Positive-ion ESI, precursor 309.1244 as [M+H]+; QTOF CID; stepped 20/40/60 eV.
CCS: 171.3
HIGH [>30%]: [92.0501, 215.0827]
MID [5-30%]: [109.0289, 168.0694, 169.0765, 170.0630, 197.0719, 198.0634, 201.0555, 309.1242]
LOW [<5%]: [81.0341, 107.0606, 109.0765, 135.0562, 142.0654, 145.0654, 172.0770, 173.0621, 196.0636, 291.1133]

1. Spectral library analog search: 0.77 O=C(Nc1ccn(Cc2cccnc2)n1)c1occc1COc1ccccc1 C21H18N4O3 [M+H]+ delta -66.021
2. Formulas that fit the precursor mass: C12H22Cl2N4O (+0.2 ppm), C18H16N2O3 (+3.3 ppm), C18H16F4 (-5.5 ppm), C14H20F3O2P (+5.9 ppm); 44 CHNOPSFCl formulas within 10 ppm
3. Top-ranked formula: C18H16N2O3
4. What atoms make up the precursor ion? C18H17N2O3+
5. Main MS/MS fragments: 291.1133 C18H15N2O2+, 215.0827 C12H11N2O2+, 201.0555 C12H9O3+, 197.0719 C12H9N2O+, 169.0765 C11H9N2+, 168.0694 C11H8N2+, 109.0289 C6H5O2+, 92.0501 C6H6N+
6. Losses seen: H2O (water) to 291.1133
7. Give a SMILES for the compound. O=C(NCc1ccccn1)c1occc1COc1ccccc1
